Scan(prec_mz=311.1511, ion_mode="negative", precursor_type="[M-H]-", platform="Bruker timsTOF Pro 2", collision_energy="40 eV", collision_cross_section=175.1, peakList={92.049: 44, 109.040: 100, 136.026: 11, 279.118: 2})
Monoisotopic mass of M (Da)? 312.1586
Chemical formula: C17H20N4O2
How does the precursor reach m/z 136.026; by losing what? C11H15N2
Best-matching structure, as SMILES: c1(CN2CCCCC2C(=O)Nc2ncccc2O)cccnc1
